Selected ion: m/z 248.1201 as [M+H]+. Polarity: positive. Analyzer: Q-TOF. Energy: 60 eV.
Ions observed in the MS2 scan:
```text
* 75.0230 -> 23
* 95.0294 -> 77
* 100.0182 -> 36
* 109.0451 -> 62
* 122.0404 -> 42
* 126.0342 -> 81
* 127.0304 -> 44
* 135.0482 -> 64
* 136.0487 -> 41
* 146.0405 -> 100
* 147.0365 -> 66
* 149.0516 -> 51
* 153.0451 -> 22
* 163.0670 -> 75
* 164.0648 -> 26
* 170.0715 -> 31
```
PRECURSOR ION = C13H15FN3O+
DIAGNOSTIC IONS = 109.0451 = fluorobenzyl
FORMULA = C13H14FN3O
SMILES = CC1CN(c2ncnc3cccc(F)c23)CCO1
NAME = 5-fluoro-4-(2-methylmorpholin-4-yl)quinazoline
